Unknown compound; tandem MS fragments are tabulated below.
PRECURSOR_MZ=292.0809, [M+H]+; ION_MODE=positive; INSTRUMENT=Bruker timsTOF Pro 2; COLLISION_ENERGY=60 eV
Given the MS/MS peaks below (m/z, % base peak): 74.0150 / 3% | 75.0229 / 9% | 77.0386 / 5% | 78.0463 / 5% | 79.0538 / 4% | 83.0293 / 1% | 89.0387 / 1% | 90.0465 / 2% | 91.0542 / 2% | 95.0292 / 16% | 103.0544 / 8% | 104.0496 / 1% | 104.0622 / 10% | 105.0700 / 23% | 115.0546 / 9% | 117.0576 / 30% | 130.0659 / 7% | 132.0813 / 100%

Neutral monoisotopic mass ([M+H]+): 292.0809 - 1.0073 = 291.0736 Da
Elemental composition C15H14FNO2S (+2.4 ppm, RDBE 9), picked from 41 formulas within 10 ppm.
Annotated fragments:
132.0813 C9H10N+, loss of C6H5FO2S
117.0576 C8H7N+, loss of C7H8FO2S
115.0546 C9H7+, loss of C6H8FNO2S
105.0700 C8H9+, loss of C7H6FNO2S
104.0622 C8H8+, loss of C7H7FNO2S
103.0544 C8H7+, loss of C7H8FNO2S
95.0292 C6H4F+, loss of C9H11NO2S
78.0463 C6H6+, loss of C9H9FNO2S
75.0229 C6H3+, loss of C9H12FNO2S
Matched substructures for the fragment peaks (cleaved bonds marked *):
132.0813 *N1CCc2ccccc2C1
115.0546 *CCc1ccccc1C*
95.0292 *c1ccccc1F
Confirmed: O=S(=O)(c1ccccc1F)N1CCc2ccccc2C1 (C15H14FNO2S).
